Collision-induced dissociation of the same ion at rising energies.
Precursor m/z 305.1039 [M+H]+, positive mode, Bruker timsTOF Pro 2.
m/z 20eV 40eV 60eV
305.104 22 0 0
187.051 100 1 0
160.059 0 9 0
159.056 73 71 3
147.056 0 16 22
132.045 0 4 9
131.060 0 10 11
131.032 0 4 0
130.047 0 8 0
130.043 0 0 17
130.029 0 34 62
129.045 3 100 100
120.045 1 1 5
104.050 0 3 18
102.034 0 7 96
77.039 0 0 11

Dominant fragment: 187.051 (C10H7N2O2+) at low energy, 129.045 (C8H5N2+) at high energy.
Formula: C17H12N4O2
Name: N-(2-cyanophenyl)-2-(4-oxo-3,4-dihydroquinazolin-3-yl)acetamide
Smiles: N#Cc1ccccc1NC(=O)Cn1cnc2ccccc2c1=O
